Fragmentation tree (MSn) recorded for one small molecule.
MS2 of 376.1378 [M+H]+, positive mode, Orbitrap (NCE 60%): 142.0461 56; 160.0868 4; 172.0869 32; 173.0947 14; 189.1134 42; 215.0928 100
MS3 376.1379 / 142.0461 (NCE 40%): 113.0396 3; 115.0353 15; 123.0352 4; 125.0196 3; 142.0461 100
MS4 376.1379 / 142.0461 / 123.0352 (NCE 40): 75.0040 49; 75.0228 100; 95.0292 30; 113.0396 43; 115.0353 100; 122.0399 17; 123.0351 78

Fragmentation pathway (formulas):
C18H17F3N5O+, minus C11H11FN4O gives C7H6F2N+
- Provide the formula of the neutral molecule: C18H16F3N5O
- Propose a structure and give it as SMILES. Cn1nc(-c2cccnc2)cc1CNC(=O)Nc1ccc(C(F)(F)F)cc1
